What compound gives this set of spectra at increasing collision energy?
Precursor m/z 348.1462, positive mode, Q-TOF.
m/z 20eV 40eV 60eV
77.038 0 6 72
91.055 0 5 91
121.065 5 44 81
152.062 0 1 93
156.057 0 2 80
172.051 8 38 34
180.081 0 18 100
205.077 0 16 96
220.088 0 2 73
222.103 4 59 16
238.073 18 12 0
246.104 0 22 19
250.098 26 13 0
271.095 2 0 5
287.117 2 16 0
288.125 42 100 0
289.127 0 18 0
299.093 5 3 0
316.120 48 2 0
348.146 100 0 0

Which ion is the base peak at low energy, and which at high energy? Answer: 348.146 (C19H18N5O2+) and 180.081 (C13H10N+), respectively.
Name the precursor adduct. [M+H]+. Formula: C19H17N5O2. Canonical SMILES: COC(C(=O)Nc1ccc(-n2cc(C#N)c(N)n2)cc1)c1ccccc1.
